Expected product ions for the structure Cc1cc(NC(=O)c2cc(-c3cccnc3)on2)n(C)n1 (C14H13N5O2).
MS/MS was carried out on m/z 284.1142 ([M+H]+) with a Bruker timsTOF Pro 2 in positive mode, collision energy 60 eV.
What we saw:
138.0665 = 1000 = C6H8N3O+, 110.0717 = 310 = C5H8N3+, 83.0247 = 141 = C3H3N2O+, 69.0455 = 139 = C3H5N2+, 122.0355 = 133 = C5H4N3O+, 123.0435 = 117, 95.0607 = 76 = C5H7N2+
